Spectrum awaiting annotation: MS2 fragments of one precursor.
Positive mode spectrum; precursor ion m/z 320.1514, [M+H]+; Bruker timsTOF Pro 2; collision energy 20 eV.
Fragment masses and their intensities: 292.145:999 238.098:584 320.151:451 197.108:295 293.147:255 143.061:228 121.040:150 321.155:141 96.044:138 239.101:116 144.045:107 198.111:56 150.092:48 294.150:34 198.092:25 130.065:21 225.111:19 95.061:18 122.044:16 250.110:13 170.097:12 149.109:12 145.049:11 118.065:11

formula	C18H17N5O
smiles	n1nccn1-c1ccc(C(=O)N(CC2CC2)c2cccnc2)cc1
name	N-(cyclopropylmethyl)-N-(pyridin-3-yl)-4-(1H-1,2,3-triazol-1-yl)benzamide
